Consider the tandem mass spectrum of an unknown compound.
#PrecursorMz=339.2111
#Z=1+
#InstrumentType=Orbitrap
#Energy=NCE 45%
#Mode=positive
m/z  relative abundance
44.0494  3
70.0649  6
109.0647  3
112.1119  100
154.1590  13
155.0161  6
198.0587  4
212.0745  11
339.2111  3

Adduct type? [M+H]+
Assigned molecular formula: C18H30N2O2S
Report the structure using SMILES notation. Cc1cccc(S(=O)(=O)N(C)C(C)CCN2CCC(C)CC2)c1
